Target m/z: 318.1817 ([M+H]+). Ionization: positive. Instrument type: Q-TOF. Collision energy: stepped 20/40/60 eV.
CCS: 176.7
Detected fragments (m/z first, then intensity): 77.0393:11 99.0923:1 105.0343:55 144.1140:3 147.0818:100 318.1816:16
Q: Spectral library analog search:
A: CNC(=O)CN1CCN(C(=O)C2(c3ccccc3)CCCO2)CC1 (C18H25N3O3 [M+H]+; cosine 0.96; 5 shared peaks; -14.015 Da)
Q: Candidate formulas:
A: C17H23N3O3 (+1.5 ppm), C15H25F2N3S (+2.2 ppm), C15H22F3N3O (+9.2 ppm); 23 CHNOPSFCl formulas within 10 ppm
Q: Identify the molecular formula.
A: C17H23N3O3
Q: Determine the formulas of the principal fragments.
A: 147.0818 C10H11O+, 105.0343 C7H5O+, 77.0393 C6H5+
Q: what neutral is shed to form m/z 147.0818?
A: C7H13N3O2
Q: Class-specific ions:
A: 77.0393 = phenyl
Q: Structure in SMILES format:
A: NC(=O)CN1CCN(C(=O)C2(c3ccccc3)CCCO2)CC1
